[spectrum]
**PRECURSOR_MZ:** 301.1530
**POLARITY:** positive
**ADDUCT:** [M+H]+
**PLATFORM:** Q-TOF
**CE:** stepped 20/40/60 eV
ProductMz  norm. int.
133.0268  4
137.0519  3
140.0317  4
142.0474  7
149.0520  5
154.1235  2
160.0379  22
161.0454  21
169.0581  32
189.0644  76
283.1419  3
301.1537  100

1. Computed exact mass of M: 300.1449
2. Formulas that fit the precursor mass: C17H23ClF2 (+0.3 ppm), C10H25N2O6P (+2.3 ppm), C15H19F3N2O (+2.6 ppm), C10H20N8OS (-7.8 ppm); 30 CHNOPSFCl formulas within 10 ppm
3. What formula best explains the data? C15H19F3N2O
4. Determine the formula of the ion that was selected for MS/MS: C15H20F3N2O+
5. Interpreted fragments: 283.1419 C15H18F3N2+; 189.0644 C8H8F3N2+; 161.0454 C7H6F3N+; 160.0379 C7H5F3N+
6. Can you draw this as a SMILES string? OC1CCN(Cc2ncccc2C(F)(F)F)C12CCCC2
